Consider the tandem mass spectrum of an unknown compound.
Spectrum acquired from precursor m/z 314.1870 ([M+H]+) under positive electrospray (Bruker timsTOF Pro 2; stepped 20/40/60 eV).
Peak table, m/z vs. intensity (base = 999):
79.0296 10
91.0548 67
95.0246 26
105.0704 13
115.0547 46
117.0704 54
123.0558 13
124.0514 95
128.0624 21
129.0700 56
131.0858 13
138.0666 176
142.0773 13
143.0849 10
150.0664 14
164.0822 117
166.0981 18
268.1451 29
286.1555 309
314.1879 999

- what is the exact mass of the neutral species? 313.1790
- Precursor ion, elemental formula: C18H24N3O2+
- Determine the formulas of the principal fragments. 286.1555 C16H20N3O2+; 164.0822 C8H10N3O+; 138.0666 C6H8N3O+; 129.0700 C10H9+; 124.0514 C5H6N3O+; 117.0704 C9H9+; 115.0547 C9H7+; 91.0548 C7H7+
- What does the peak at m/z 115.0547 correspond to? C9H7+
- Loss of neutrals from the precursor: C2H4 (ethylene) to 286.1555
- Marker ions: 91.0548 = benzyl/tropylium
- Give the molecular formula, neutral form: C18H23N3O2
- How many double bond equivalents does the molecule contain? 9
- Which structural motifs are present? alcohol; aniline nitrogen; benzene ring; piperidine; pyrimidine
- Annotation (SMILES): c1(C2CCN(c3cc(OCC)ncn3)CC2CO)ccccc1
